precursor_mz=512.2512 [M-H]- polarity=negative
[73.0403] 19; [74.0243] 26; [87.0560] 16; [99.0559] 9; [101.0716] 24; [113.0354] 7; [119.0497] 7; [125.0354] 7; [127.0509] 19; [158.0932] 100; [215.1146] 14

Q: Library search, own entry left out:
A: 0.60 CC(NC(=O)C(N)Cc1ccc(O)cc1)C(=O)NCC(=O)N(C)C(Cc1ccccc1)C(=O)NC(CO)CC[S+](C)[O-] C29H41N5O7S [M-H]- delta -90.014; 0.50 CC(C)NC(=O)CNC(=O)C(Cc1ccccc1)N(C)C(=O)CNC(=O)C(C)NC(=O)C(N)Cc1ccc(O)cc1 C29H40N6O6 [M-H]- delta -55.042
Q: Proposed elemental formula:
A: C26H35N5O6
Q: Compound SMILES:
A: CC(NC(=O)C(N)Cc1ccc(O)cc1)C(=O)NCC(=O)N(C)C(Cc1ccccc1)C(=O)NCCO
Q: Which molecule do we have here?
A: DAMGO
Q: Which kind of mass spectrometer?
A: Orbitrap ID-X
Q: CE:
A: NCE 60
